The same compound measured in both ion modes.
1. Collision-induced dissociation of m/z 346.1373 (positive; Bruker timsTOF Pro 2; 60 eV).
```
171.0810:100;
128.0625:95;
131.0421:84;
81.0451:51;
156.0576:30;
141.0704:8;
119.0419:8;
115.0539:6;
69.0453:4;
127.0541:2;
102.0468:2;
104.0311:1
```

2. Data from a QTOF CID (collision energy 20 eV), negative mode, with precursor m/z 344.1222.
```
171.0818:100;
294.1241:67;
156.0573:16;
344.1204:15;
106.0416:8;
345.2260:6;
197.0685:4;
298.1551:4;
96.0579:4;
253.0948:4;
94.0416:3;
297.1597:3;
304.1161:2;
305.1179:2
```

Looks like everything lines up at 345.1300 from 346.1373 as [M+H]+; 345.1295 from 344.1222 as [M-H]- neutral.
- Top-ranked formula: C18H17F2N3O2
- Annotate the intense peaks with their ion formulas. from the [M+H]+ precursor, 171.0810 C12H11O+; 141.0704 C11H9+; 131.0421 C5H5F2N2+; 119.0419 C4H5F2N2+; 81.0451 C4H5N2+
- What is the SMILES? COc1ccc2cccc(CC(=O)NCc3nccn3C(F)F)c2c1
